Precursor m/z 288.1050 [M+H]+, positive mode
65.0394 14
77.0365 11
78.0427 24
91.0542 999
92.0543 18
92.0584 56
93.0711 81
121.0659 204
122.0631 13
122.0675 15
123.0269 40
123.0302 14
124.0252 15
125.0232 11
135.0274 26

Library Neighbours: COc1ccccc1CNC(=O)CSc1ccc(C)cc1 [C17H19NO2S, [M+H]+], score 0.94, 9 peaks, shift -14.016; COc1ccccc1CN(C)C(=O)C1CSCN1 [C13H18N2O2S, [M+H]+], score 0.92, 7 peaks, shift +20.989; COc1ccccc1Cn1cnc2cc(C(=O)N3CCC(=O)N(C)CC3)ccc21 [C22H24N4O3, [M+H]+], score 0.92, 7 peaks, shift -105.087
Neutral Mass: 287.0980
Candidate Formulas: C16H17NO2S (-1.0 ppm), C9H20ClFN3O2P (+4.0 ppm), C11H12F3N5O (-5.8 ppm), C8H13F4N5O2 (-9.8 ppm); 33 CHNOPSFCl formulas within 10 ppm
Formula: C16H17NO2S
Precursor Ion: C16H18NO2S+
Smiles: COc1ccccc1CNC(=O)CSc1ccccc1
Instrument: Bruker timsTOF Pro 2
Collision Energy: 40 eV
Ccs: 162.1
